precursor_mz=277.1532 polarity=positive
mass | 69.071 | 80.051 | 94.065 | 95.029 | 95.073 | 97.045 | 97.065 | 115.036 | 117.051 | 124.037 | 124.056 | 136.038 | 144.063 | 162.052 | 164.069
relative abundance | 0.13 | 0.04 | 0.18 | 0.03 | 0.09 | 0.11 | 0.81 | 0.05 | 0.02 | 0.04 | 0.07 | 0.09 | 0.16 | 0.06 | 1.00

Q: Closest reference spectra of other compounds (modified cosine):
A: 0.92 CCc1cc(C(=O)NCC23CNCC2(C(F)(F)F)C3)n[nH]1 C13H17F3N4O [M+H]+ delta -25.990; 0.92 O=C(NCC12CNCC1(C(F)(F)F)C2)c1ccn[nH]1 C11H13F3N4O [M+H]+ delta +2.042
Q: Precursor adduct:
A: [M+H]+
Q: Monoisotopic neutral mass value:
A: 276.1449
Q: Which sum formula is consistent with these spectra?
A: C13H19F3N2O
Q: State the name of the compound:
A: rac-1-ethyl-N-{[(1R,5S)-5-(trifluoromethyl)-3-azabicyclo[3.1.0]hexan-1-yl]methyl}cyclopropane-1-carboxamide
Q: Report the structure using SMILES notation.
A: CCC1(C(=O)NCC23CNCC2(C(F)(F)F)C3)CC1
Q: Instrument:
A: Bruker timsTOF Pro 2
Q: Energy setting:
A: 40 eV
Q: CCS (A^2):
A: 157.0
